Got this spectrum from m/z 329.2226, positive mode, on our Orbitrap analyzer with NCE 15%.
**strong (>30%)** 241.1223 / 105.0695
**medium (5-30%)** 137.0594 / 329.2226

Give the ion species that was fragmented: [M+H]+
Which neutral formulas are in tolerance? C20H28N2O2 (+0.7 ppm), C13H28N8S (-1.3 ppm), C15H29ClN6 (+3.4 ppm); 13 CHNOPSFCl formulas within 5 ppm
Neutral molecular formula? C20H28N2O2
Connectivity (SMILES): COc1cc(CNCCN(C)C)ccc1OCCc1ccccc1
